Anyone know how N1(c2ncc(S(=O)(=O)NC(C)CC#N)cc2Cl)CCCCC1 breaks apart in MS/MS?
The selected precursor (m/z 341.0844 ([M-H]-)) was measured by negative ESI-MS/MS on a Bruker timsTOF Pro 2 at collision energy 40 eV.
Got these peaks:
125.999 = 39 "C5H3ClN2-", 141.994 = 32, 152.015 = 23, 189.961 = 97 "C5H3ClN2O2S-", 214.968 = 27 "C7H4ClN2O2S-", 215.977 = 18 "C7H5ClN2O2S-", 274.042 = 100 "C10H13ClN3O2S-", 300.057 = 50 "C12H15ClN3O2S-"
CCS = 181.2
